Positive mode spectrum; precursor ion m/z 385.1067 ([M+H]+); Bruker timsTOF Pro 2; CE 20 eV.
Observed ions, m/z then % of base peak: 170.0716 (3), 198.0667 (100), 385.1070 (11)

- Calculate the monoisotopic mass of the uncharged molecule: 384.0989
- Which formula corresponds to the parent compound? C19H17ClN4O3
- Note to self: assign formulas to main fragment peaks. 198.0667 C11H8N3O+, 170.0716 C10H8N3+
- Can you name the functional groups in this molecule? amide; methoxy; aniline nitrogen; benzene ring; pyrimidine; aryl chloride
- What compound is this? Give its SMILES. c1c(Nc2ncccn2)cccc1C(=O)Nc1cc(OC)c(Cl)cc1OC
